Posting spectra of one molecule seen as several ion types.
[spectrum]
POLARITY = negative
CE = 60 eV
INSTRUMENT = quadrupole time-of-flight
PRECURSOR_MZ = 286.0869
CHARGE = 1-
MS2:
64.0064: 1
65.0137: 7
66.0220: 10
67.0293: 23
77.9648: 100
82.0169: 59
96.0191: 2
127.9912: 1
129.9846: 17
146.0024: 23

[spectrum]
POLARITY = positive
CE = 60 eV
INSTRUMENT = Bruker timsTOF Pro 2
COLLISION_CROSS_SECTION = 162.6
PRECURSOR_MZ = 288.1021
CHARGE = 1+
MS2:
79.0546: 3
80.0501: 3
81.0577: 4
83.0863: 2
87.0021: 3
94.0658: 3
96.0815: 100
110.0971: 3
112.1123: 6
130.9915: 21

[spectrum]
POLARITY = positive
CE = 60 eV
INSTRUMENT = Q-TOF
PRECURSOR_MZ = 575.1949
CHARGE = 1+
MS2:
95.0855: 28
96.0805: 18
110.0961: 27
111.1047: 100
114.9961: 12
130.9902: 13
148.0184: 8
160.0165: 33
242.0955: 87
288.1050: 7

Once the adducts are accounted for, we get 287.0942 from 286.0869 as [M-H]-, 287.0948 from 288.1021 as [M+H]+, 287.0938 from 575.1949 as [2M+H]+.
{"formula": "C11H17N3O4S", "fragments": "from the [M+H]+ precursor, 130.9915 C3H3N2O2S+, 112.1123 C7H14N+, 110.0971 C7H12N+, 96.0815 C6H10N+, 81.0577 C5H7N+", "smiles": "N1(S(=O)(=O)c2c[nH]cn2)CCC(C(=O)O)(C(C)C)C1"}
